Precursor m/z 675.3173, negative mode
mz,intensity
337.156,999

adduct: [2M-H]-
formula: C20H22N2O3
precursor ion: C40H43N4O6-
fragments: 337.156 C20H21N2O3-
instrument: Bruker timsTOF Pro 2
collision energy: 40 eV
ccs: 250.1
